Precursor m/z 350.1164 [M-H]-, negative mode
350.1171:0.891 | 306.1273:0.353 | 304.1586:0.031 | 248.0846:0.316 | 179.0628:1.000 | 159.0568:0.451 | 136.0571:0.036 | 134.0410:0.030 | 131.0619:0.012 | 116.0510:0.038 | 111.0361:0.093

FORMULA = C16H18FN3O5
FRAGMENTS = 306.1273 C15H17FN3O3-; 248.0846 C12H11FN3O2-; 179.0628 C9H8FN2O-; 159.0568 C9H7N2O-; 136.0571 C8H7FN-; 116.0510 C8H6N-
SMILES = O=C(O)CC1COCCN1C(=O)c1cc(N2CCNC2=O)ccc1F
NAME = 2-{4-[2-fluoro-5-(2-oxoimidazolidin-1-yl)benzoyl]morpholin-3-yl}acetic acid
INSTRUMENT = Bruker timsTOF Pro 2
COLLISION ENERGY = 20/40/60 eV combined
CCS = 178.2
